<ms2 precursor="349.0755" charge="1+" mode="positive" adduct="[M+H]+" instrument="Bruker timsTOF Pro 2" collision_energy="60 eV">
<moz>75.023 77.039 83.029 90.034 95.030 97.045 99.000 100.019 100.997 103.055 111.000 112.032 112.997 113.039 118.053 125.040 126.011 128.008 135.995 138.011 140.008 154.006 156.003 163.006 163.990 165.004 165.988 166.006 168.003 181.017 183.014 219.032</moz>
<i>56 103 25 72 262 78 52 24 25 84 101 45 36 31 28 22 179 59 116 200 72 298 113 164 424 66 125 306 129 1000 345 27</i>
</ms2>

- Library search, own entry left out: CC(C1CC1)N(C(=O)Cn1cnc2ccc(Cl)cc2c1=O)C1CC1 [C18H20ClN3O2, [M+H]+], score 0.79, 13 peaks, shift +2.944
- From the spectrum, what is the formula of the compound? C17H14ClFN2O3
- What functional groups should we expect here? alcohol; benzene ring; pyrimidine; aryl fluoride; aryl chloride
- Identify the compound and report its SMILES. O=c1c2ccc(Cl)cc2ncn1CC(O)COc1ccc(F)cc1
